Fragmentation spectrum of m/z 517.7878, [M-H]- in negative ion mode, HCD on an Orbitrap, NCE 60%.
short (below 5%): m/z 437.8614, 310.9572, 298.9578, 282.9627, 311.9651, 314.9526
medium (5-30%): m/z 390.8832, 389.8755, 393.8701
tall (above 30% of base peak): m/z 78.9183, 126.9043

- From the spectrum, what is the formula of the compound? C15H8Br2INO2
- Major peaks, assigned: 390.8832 C15H7Br2NO2-, 126.9043 I-, 78.9183 Br-
- RDBE: 11
- Class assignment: Indoles and derivatives / Indolines
- Detected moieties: lactam, phenol, benzene ring, aryl bromide
- Annotated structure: O=C1Nc2ccc(I)cc2C1=Cc1cc(Br)c(O)c(Br)c1
